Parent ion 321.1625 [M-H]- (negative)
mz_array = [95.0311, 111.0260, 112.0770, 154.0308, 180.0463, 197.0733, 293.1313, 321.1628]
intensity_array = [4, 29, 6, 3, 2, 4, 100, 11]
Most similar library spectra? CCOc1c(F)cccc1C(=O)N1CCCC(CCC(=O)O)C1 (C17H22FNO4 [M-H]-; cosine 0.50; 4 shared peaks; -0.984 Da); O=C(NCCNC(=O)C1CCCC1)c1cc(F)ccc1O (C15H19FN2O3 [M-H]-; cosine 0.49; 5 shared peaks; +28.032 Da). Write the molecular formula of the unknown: C17H23FN2O3. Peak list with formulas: 293.1313 C15H18FN2O3-; 112.0770 C6H10NO-; 111.0260 C6H4FO-. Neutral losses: C2H4 (ethylene) to 293.1313. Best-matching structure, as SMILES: CCOc1c(F)cccc1C(=O)NCCNC(=O)C1CCCC1. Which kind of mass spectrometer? Bruker timsTOF Pro 2. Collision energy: 20/40/60 eV combined. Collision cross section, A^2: 178.8.
